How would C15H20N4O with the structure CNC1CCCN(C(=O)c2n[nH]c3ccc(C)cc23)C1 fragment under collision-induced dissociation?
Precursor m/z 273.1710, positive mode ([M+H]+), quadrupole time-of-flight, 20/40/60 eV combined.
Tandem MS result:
strong (>30%): 84.0812 [C5H10N+] 159.0563 [C9H7N2O+] 242.1294 [C14H16N3O+]
medium (5-30%): 77.0390 [C6H5+] 104.0499 131.0612 [C8H7N2+] 273.1716 [C15H21N4O+]
weak (<5%): 103.0546 188.0826 [C10H10N3O+] 190.0980 [C10H12N3O+]
Collision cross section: 168.1
